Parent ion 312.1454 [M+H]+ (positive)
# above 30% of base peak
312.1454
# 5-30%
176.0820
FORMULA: C16H17N5O2
PRECURSOR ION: C16H18N5O2+
SMILES: O=C(Nc1cnc(CC2CC2)nc1)c1cc(=O)[nH]c(C2CC2)n1
INSTRUMENT: Orbitrap ID-X
COLLISION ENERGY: 15% (normalized)
